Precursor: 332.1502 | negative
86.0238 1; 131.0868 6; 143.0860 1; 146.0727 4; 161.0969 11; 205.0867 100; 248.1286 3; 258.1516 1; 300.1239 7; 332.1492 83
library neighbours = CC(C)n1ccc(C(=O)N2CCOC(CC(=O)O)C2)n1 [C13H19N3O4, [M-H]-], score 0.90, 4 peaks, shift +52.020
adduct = [M-H]-
formula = C18H23NO5
fragments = 300.1239 C17H18NO4-, 205.0867 C12H13O3-, 161.0969 C11H13O-
groups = carboxylic acid, amide, methoxy, benzene ring, morpholine
smiles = C1(C(=O)N2CCOC(CC(=O)O)C2)(c2ccc(C)c(OC)c2)CC1
instrument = Bruker timsTOF Pro 2
collision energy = 20 eV
ccs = 257.0
